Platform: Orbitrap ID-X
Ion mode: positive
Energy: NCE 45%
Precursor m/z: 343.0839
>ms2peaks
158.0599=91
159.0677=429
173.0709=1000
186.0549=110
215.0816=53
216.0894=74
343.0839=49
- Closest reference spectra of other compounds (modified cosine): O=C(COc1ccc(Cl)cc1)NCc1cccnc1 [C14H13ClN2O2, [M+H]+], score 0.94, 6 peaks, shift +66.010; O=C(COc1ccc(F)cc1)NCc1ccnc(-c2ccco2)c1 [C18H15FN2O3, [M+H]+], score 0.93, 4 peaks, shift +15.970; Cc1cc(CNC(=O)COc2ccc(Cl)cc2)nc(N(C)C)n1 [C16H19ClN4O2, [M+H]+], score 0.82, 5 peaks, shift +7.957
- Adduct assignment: [M+H]+
- Exact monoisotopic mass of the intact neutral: 342.0771
- Which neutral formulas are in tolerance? C18H15ClN2O3 (-1.5 ppm), C12H20Cl2F4O2 (-3.0 ppm), C19H10F4N2 (-4.1 ppm), C15H15FO8 (+4.5 ppm); 50 CHNOPSFCl formulas within 5 ppm
- Give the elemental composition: C18H15ClN2O3
- Compound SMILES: c1cc(OCC(=O)NCc2cncc(-c3ccco3)c2)ccc1Cl
